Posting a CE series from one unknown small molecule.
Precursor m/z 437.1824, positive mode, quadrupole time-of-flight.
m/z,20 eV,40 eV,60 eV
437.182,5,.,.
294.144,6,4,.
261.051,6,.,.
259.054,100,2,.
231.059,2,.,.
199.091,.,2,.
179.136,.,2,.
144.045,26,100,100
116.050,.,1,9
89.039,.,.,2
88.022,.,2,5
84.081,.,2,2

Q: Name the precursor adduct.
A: [M+H]+
Q: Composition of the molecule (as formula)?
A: C21H26F2N4O2S
Q: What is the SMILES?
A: CN(CC(F)F)C1CCN(C(=O)C2CSCN2C(=O)c2c[nH]c3ccccc23)CC1
